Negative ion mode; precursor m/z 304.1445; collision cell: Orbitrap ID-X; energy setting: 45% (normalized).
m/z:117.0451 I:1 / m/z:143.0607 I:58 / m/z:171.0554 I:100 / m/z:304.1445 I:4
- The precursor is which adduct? [M-H]-
- Which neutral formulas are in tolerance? C11H20F5N3O (-2.9 ppm), C19H19N3O (-3.4 ppm), C12H24N3O4P (+4.4 ppm); 10 CHNOPSFCl formulas within 5 ppm
- Best-fit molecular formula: C19H19N3O
- Identify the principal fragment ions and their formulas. 171.0554 C10H7N2O-, 143.0607 C9H7N2-
- Structure, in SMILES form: Cc1cccc(N2CC(c3nc4ccccc4[nH]3)CC2=O)c1C
